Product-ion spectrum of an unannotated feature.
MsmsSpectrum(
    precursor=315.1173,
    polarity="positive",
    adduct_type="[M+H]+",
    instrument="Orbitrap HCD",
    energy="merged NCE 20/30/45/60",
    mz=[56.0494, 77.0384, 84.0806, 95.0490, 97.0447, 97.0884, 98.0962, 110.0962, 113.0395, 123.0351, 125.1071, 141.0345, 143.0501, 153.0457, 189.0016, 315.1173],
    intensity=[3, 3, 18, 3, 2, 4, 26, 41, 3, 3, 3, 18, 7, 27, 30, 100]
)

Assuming [M+H]+, what neutral mass results? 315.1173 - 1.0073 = 314.1100 Da.
The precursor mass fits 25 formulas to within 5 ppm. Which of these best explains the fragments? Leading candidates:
C14H19FN2O3S -0.1 ppm, 100%
C12H13F3N6O -0.9 ppm, 87%
C14H17ClF2N4 -3.0 ppm, 84%
C8H20FN6O2PS +3.2 ppm, 68%
C9H14F4N6O2 -4.5 ppm, 68%
Scoring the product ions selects C14H19FN2O3S (mass error -0.1 ppm, RDBE 6).
Subformula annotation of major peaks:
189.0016 C7H6FO3S+, loss of C7H14N2
110.0962 C7H12N+, loss of C7H8FNO3S
98.0962 C6H12N+, loss of C8H8FNO3S
97.0884 C6H11N+, loss of C8H9FNO3S
84.0806 C5H10N+, loss of C9H10FNO3S
Portions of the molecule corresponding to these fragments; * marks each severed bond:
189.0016 *S(=O)(=O)c1ccc(OC)c(F)c1
110.0962 *CC(C*)N1CCCC1
84.0806 *C(*)N1CCCC1
Correct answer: COc1ccc(S(=O)(=O)N2CC(N3CCCC3)C2)cc1F with formula C14H19FN2O3S
